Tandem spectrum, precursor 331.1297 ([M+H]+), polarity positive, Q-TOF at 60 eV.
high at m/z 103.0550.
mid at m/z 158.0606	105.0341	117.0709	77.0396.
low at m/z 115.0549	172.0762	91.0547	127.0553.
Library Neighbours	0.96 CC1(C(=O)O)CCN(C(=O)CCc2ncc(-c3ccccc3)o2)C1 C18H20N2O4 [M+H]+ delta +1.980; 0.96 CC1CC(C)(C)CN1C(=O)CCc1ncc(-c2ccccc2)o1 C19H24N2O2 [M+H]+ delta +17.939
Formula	C17H18N2O5
Fragments	158.0606 C10H8NO+, 77.0396 C6H5+
Groups	carboxylic acid; amide; benzene ring; morpholine
Smiles	O=C(O)C1COCCN1C(=O)CCc1ncc(-c2ccccc2)o1
